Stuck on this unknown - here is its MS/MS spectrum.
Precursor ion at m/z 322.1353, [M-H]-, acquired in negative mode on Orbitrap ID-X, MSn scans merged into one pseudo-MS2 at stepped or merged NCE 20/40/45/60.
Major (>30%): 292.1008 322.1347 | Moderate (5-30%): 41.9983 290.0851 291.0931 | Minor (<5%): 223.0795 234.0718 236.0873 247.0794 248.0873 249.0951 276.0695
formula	C19H18FN3O
smiles	CNCc1ccc(-c2[nH]c3cc(F)cc4c3c2CCNC4=O)cc1
name	Rucaparib
